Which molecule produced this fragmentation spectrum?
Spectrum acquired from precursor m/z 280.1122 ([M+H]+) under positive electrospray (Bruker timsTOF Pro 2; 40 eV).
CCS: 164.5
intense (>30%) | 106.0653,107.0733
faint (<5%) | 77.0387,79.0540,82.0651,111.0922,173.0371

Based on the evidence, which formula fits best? C13H17N3O2S
Structure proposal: CCCn1cnc(S(=O)(=O)Nc2cccc(C)c2)c1
